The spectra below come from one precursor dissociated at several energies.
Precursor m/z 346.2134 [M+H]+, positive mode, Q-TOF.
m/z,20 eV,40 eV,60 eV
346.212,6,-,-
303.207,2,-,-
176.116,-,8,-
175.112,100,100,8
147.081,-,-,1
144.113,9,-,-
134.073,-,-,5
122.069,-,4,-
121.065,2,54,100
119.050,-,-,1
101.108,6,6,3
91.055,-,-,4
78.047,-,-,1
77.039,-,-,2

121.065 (C8H9O+) becomes the base peak at high energy, while 175.112 (C12H15O+) holds that role at low energy.
FORMULA	C19H27N3O3
SMILES	c1cc(C2(C(=O)N3CCCN(C(N)=O)CC3)CCCC2)ccc1OC
NAME	4-[1-(4-methoxyphenyl)cyclopentanecarbonyl]-1,4-diazepane-1-carboxamide
